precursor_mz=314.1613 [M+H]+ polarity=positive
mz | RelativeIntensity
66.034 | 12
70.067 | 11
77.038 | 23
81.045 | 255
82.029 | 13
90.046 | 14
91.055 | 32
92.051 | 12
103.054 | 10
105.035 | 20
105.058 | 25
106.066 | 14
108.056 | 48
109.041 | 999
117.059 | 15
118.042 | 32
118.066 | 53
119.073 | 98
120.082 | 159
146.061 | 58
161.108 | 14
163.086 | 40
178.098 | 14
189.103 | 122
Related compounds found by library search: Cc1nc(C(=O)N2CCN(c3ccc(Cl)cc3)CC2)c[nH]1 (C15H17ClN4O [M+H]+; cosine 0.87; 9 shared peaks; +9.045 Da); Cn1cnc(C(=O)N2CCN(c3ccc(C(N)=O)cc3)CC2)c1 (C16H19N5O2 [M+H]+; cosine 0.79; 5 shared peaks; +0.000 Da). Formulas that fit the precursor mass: C16H19N5O2 (+0.5 ppm), C15H23NO6 (+4.7 ppm), C12H27NO6S (-6.0 ppm), C12H25ClFN3O3 (-9.0 ppm); 25 CHNOPSFCl formulas within 10 ppm. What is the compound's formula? C16H19N5O2. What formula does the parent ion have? C16H20N5O2+. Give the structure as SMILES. N1(c2ccc(C(N)=O)cc2)CCN(C(=O)c2c[nH]c(C)n2)CC1. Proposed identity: 4-[4-(2-methyl-1H-imidazole-4-carbonyl)piperazin-1-yl]benzamide. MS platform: Bruker timsTOF Pro 2. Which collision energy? 60 eV. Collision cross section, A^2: 165.5.
